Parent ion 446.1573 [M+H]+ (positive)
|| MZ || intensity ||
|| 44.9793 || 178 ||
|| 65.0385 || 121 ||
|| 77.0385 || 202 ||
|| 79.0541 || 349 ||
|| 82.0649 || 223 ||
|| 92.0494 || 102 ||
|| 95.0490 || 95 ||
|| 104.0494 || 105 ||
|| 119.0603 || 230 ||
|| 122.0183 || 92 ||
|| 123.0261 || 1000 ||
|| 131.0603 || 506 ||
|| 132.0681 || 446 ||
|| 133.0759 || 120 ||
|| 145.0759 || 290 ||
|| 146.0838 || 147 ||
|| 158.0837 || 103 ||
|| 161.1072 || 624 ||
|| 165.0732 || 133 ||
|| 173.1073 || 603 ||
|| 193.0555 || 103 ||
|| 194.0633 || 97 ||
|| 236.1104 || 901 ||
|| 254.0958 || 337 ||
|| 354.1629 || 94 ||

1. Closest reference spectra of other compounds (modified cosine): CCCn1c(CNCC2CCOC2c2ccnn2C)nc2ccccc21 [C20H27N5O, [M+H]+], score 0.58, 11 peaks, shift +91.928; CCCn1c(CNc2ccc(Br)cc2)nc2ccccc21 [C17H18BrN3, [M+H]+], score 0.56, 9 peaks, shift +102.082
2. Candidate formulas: C22H27N3O3S2 (+1.4 ppm), C19H23ClF3N5O2 (+1.8 ppm), C19H20FN7O5 (-2.2 ppm), C21H23F4NO5 (-2.7 ppm), C13H24F5N3O8 (+3.7 ppm); 108 CHNOPSFCl formulas within 5 ppm
3. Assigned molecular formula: C22H27N3O3S2
4. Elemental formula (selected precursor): C22H28N3O3S2+
5. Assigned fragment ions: 236.1104 C13H18NOS+; 161.1072 C10H13N2+; 123.0261 C7H7S+
6. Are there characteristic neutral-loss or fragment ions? 77.0385 = phenyl
7. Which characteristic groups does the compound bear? amide; aniline nitrogen; sulfonamide; thioether; benzene ring
8. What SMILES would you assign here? CC(C)Sc1ccc(CC(=O)NCCN2c3ccccc3N(C3CC3)S2(=O)=O)cc1
9. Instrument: Orbitrap ID-X, MSn scans merged into one pseudo-MS2
10. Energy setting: stepped or merged NCE 20/30/40/60
